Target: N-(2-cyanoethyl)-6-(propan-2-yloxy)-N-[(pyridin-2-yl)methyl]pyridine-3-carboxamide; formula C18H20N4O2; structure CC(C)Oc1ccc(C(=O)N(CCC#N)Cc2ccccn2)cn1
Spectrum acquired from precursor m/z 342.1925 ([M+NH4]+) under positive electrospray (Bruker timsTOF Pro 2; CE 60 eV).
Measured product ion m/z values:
161.0715 100
133.0768 58
92.0502 52
145.0767 39
78.0343 20
117.0580 19
118.0532 16
116.0500 15
CCS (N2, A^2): 172.8
